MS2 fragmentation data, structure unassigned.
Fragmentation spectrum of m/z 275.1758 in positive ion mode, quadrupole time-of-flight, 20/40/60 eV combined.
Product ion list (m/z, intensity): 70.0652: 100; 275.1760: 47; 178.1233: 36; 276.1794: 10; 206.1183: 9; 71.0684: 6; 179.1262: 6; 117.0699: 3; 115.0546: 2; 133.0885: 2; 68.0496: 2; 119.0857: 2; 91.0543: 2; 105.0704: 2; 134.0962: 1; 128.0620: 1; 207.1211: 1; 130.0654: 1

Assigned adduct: [M+H]+. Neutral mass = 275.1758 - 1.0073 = 274.1685 Da.
Within 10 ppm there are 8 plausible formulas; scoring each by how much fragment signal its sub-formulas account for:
C9H22N8S -1.1 ppm, 63%
C16H22N2O2 +1.4 ppm, 87%
C13H23FN2O3 -2.7 ppm, 54%
C11H23ClN6 +4.6 ppm, 74%
C9H19FN8O +7.1 ppm, 79%
Top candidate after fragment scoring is C16H22N2O2 at +1.4 ppm with RDBE 7.
What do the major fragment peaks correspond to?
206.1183 C12H16NO2+, loss of C4H7N
178.1233 C11H16NO+, loss of C5H7NO
117.0699 C9H9+, loss of C7H14N2O2
70.0652 C4H8N+, loss of C12H15NO2; pyrrolinium (proline/pyrrolidine immonium)
Bond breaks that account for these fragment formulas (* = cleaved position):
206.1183 *C(=O)N1CCOC(c2ccccc2C)C1
178.1233 *N1CCOC(c2ccccc2C)C1
117.0699 *CC(*)c1ccccc1C
70.0652 *C1CCCN1
Best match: Cc1ccccc1C1CN(C(=O)C2CCCN2)CCO1 [C16H22N2O2]
